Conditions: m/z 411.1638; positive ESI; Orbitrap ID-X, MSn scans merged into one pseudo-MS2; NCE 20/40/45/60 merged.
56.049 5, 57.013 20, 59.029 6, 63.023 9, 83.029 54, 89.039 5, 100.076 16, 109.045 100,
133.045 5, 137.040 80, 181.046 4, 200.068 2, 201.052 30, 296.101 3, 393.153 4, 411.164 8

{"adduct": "[M+H]+", "candidate_formulas": "C19H21F3N4O3 (-0.1 ppm), C18H29Cl2F5 (-0.3 ppm), C16H28ClF5N2S (-4.1 ppm); 79 CHNOPSFCl formulas within 5 ppm", "formula": "C19H21F3N4O3", "diagnostic_ions": "100.076 = methylene-morpholinium", "smiles": "O=C(Nc1ccn(CC(=O)N2CCOCC2)n1)c1ccccc1CCC(F)(F)F"}
